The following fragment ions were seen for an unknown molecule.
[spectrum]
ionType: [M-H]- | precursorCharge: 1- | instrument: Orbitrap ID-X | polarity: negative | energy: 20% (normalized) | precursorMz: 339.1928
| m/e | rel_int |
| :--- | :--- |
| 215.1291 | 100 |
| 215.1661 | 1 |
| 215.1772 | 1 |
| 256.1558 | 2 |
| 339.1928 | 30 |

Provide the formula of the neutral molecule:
C18H24N6O
Tentative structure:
CCCC(CCC)C(=O)Nc1c(C#N)cnn1-c1nc(C)cc(C)n1
